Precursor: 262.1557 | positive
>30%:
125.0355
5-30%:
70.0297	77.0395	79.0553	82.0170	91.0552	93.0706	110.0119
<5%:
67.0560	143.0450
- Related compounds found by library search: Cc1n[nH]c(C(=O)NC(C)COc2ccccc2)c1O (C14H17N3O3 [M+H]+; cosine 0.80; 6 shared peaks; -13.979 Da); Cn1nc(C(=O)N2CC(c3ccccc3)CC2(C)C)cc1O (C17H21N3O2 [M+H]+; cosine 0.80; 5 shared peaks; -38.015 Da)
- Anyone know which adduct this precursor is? [M+H]+
- Monoisotopic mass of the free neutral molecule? 261.1477
- Which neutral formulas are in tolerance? C7H19N9S (0.0 ppm), C14H19N3O2 (+2.7 ppm), C12H24NO3P (-3.7 ppm), C9H20ClN7 (+5.9 ppm), C9H19F4N3O (+7.7 ppm); 8 CHNOPSFCl formulas within 10 ppm
- What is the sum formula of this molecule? C14H19N3O2
- Determine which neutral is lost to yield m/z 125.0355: C9H15N
- Structure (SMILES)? C12(CCC1)CN(C(=O)c1cc(OC)[nH]n1)C2C1CC1
- Instrument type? Bruker timsTOF Pro 2
- Which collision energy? 60 eV
- Collision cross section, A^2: 160.2
